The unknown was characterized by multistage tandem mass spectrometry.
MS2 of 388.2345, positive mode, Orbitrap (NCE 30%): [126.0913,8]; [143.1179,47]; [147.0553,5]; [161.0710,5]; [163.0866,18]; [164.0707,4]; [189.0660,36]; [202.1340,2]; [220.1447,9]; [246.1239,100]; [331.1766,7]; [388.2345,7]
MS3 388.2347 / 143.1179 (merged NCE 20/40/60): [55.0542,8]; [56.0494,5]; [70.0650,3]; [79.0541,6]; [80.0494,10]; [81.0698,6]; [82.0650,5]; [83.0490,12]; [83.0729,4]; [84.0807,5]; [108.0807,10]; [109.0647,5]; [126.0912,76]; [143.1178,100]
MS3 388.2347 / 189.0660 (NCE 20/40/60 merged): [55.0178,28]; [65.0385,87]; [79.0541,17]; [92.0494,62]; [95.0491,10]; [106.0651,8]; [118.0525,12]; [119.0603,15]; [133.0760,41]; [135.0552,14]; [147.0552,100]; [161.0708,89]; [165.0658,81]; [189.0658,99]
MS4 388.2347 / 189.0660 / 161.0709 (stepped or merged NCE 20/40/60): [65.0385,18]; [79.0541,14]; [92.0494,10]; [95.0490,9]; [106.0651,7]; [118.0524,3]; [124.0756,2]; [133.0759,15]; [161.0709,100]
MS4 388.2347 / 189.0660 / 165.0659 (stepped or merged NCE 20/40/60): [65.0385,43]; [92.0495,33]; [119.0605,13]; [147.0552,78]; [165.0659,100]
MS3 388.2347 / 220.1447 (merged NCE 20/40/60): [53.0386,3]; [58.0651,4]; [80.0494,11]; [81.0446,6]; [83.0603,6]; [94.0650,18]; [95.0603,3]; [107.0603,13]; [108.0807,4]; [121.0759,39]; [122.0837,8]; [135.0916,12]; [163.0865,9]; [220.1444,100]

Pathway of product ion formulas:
C20H30N5O3+, minus C13H15N3O2 gives C7H15N2O+
C20H30N5O3+, minus C10H21N3O gives C10H9N2O2+, minus CO gives C9H9N2O+
C20H30N5O3+, minus C10H21N3O gives C10H9N2O2+, minus C2 gives C8H9N2O2+
C20H30N5O3+, minus C8H12N2O2 gives C12H18N3O+
Identify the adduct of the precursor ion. [M+H]+
Candidate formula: C20H29N5O3
Output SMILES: Cn1cncc1C1C(C(=O)N2CCCC(CC(N)=O)C2)CCC(=O)N1C1CC1
